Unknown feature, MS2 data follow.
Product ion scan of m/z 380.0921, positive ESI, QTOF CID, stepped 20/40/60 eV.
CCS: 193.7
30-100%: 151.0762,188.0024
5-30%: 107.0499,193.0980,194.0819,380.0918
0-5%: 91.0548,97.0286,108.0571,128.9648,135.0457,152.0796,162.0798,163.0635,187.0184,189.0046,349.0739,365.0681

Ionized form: [M+H]+. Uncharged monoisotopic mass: 379.0838. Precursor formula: C16H18N3O6S+. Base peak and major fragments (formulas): 193.0980 C10H13N2O2+; 151.0762 C9H11O2+; 107.0499 C7H7O+. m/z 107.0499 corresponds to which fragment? C7H7O+. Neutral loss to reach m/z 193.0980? C6H5NO4S. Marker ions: 107.0499 = hydroxybenzyl. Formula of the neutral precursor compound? C16H17N3O6S. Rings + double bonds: 10. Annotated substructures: methoxy, sulfonamide, benzene ring, furan. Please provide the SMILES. O=S(N)(=O)c1cc(-c2nc(Cc3ccc(OC)c(OC)c3)no2)c(C)o1.
